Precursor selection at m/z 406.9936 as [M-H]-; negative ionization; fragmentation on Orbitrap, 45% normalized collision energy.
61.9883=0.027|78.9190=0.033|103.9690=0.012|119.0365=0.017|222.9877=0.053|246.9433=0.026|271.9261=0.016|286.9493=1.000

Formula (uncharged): C14H13BrN6O2S. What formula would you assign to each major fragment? 78.9190 Br-. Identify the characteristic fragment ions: 78.9190 = bromide. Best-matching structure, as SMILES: CCc1cc(S(=O)(=O)Nc2ncnn2-c2ncccn2)ccc1Br.
